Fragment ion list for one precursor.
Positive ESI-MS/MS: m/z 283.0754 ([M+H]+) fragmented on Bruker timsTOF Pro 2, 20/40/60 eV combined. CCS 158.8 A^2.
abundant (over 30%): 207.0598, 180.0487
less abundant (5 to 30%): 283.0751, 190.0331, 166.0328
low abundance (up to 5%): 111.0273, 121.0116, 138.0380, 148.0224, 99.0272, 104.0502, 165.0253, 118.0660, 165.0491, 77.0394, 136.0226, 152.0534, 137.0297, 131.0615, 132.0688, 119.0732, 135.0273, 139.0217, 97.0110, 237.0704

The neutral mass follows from [M+H]+ as 283.0754 - 1.0073 = 282.0681 Da.
Elemental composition C12H14N2O4S (+2.5 ppm, RDBE 7), picked from 44 formulas within 10 ppm.
Here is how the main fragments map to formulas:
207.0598 C10H11N2OS+, loss of C2H4O3
190.0331 C10H8NOS+, loss of C2H7NO3
The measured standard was 2-({5-ethyl-6-methyl-4-oxo-1H,4H-thieno[2,3-d]pyrimidin-2-yl}methoxy)acetic acid (C12H14N2O4S), SMILES c1(=O)nc(COCC(=O)O)[nH]c2sc(C)c(CC)c12.
